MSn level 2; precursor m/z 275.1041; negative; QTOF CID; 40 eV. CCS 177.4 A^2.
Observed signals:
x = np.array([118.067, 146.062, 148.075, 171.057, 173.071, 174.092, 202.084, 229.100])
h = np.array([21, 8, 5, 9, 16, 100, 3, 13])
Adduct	[M-H]-
Neutral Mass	276.1110
Precursor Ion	C14H15N2O4-
Fragments	229.100 C13H13N2O2-, 174.092 C11H12NO-, 173.071 C10H9N2O-, 171.057 C10H7N2O-, 118.067 C8H8N-
Formula	C14H16N2O4
Smiles	CCC(=O)N1CCc2cc(C(=O)NCC(=O)O)ccc21
